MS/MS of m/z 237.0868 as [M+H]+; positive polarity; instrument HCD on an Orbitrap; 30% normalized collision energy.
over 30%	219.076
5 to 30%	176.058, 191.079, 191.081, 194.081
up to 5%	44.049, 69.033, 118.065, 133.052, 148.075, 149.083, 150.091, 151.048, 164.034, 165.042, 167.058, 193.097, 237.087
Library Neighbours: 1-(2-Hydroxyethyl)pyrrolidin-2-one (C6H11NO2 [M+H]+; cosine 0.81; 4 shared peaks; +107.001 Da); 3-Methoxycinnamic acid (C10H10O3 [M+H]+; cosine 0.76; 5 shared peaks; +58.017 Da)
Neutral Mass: 236.0797
Formula: C11H12N2O4
Fragments: 219.076 C11H11N2O3+; 194.081 C10H12NO3+; 191.081 C10H11N2O2+; 176.058 C9H8N2O2+; 164.034 C8H6NO3+; 148.075 C9H10NO+
Groups: carboxylic acid; methoxy; urea; benzene ring
Smiles: COc1ccc(C(=O)O)cc1N1CCNC1=O
